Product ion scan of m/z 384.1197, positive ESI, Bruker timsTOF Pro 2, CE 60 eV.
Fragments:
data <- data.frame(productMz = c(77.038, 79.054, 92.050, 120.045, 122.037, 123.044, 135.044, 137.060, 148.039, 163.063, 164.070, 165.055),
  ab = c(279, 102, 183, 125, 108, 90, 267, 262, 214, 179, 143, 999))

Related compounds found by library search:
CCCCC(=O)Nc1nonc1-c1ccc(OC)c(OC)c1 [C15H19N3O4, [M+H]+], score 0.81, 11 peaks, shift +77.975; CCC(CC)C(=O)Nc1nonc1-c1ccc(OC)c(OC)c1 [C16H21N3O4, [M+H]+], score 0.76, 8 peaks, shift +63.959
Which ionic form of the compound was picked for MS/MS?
[M+H]+
What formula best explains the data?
C19H17N3O6
What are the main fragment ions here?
165.055 C9H9O3+; 135.044 C8H7O2+; 77.038 C6H5+
Structural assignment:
COc1ccc(-c2nonc2NC(=O)C2COc3ccccc3O2)cc1OC
Compound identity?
N-[4-(3,4-dimethoxyphenyl)-1,2,5-oxadiazol-3-yl]-2,3-dihydro-1,4-benzodioxine-2-carboxamide
